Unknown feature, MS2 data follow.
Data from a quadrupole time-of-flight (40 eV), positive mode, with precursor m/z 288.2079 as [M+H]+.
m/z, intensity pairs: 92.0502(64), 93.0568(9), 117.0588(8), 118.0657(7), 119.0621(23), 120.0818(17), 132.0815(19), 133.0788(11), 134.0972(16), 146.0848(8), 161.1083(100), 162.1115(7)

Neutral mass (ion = [M+H]+): 288.2079 - 1.0073 = 287.2006 Da.
How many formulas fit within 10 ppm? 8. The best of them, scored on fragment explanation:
C14H26FN3O2 -1.0 ppm, 11%
C17H25N3O +3.0 ppm, 80%
C7H23F2N9O +4.4 ppm, 11%
C10H22FN9 +8.4 ppm, 36%
Assigned: C17H25N3O; ppm error +3.0; rings + double bonds 7.
My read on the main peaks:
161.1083 C10H13N2+, loss of C7H13NO
132.0815 C9H10N+, loss of C8H16N2O
120.0818 C8H10N+, loss of C9H16N2O
119.0621 C7H7N2+, loss of C10H19NO
92.0502 C6H6N+, loss of C11H20N2O
Record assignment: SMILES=O=C(CN(Cc1ccccn1)C1CC1)N1CCCCCC1; formula=C17H25N3O
